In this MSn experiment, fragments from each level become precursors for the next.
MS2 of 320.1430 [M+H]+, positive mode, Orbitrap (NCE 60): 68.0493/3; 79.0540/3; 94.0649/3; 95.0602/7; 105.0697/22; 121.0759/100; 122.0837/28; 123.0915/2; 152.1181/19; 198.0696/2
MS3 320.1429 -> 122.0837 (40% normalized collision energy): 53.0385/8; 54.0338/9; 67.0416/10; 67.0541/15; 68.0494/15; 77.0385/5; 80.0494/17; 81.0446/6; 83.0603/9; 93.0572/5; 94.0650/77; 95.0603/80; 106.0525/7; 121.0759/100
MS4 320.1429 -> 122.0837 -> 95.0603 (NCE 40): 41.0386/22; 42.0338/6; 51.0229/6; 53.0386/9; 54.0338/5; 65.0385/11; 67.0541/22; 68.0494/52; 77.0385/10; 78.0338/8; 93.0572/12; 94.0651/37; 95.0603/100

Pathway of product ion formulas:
C16H22N3O2S+ -(C9H12NO2S)-> C7H10N2+ -(C2H3)-> C5H7N2+
{"formula": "C16H21N3O2S", "smiles": "Cc1cnn(CC2CN(S(=O)(=O)CCc3ccccc3)C2)c1"}
